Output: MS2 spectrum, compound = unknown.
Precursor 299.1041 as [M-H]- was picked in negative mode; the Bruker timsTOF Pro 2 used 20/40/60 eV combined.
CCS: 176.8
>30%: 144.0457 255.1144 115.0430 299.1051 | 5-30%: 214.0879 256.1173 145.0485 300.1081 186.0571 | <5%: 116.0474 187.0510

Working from [M-H]-: M = 299.1041 + 1.0073 = 300.1114 Da.
The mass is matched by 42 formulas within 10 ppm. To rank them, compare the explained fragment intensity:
C9H16N8O2S -1.1 ppm, 94%
C10H17N6O3P +4.7 ppm, 94%
C9H13FN8O3 +6.4 ppm, 94%
C8H18ClFN6O3 +0.3 ppm, 93%
C16H16N2O4 +1.2 ppm, 92%
Tied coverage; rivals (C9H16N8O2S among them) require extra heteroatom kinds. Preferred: C16H16N2O4, +1.2 ppm, RDBE 10.
Observed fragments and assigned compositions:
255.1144 C15H15N2O2-, loss of carbon dioxide (CO2)
214.0879 C13H12NO2-, loss of C3H3NO2
186.0571 C11H8NO2-, loss of C5H7NO2
144.0457 C9H6NO-, loss of C7H9NO3
115.0430 C8H5N-, loss of C8H10NO4
Structure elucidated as CC(NC(=O)c1ccc(-c2cnco2)cc1)(C(=O)O)C1CC1; its formula is C16H16N2O4.
